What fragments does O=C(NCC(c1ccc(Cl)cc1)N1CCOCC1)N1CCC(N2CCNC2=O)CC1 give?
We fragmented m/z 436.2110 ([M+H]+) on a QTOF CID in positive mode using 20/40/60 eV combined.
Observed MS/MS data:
5–30 %: 84.081, 168.077, 349.143
> 30 %: 87.055, 88.076, 125.071, 162.011, 170.130, 180.022, 196.109, 267.090, 436.211
CCS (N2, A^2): 201.2
